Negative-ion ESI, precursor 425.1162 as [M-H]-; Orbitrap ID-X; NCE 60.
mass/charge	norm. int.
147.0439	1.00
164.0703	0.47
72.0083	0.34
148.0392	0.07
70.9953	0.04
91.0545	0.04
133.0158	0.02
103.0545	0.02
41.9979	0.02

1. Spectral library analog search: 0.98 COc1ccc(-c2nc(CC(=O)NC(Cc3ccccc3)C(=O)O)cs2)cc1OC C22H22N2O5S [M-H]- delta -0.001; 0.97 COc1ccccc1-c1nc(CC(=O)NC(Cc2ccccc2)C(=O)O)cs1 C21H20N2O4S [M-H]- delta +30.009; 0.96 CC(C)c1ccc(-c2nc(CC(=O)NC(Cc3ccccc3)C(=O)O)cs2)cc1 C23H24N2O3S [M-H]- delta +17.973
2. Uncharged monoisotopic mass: 426.1249
3. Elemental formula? C22H22N2O5S
4. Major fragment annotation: 164.0703 C9H10NO2-; 147.0439 C9H7O2-; 91.0545 C7H7-; 72.0083 C2H2NO2-
5. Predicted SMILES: C(=O)(Cc1csc(-c2cccc(OC)c2OC)n1)NC(Cc1ccccc1)C(=O)O
